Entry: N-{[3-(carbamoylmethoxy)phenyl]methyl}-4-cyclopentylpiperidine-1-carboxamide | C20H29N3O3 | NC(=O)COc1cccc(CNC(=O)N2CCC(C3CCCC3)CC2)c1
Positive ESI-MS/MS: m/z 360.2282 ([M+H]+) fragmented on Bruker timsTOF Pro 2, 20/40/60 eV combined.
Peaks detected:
81.0706 (40, C6H9+), 95.0863 (53, C7H11+), 107.0498 (114, C7H7O+), 154.1597 (999, C10H20N+), 164.0712 (93, C9H10NO2+), 180.1388 (314, C11H18NO+), 360.2292 (280, C20H30N3O3+)
